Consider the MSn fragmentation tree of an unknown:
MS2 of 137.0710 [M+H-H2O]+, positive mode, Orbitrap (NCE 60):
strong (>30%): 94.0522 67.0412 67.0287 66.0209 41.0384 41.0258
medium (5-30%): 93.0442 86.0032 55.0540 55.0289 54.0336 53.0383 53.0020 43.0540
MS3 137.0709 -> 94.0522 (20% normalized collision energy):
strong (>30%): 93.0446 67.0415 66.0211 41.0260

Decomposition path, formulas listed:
C7H9N2O+ -(C2H3O)-> C5H6N2+
formula: C7H10N2O2
name: 5-isopropyl-1H-pyrazole-3-carboxylic acid
smiles: CC(C)c1cc(C(=O)O)n[nH]1
